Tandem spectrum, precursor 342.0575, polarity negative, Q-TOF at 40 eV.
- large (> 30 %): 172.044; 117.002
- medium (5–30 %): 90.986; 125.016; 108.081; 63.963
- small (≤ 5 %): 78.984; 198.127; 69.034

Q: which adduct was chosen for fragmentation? [M-H]-. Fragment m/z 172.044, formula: C7H10NO2S-. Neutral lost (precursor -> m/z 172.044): C8H7ClO2. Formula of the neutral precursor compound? C15H18ClNO4S. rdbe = 7. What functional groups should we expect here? carboxylic acid, sulfone, tertiary amine, benzene ring, aryl chloride. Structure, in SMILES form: C=CCN(Cc1cc(C(=O)O)ccc1Cl)C1CCS(=O)(=O)C1.
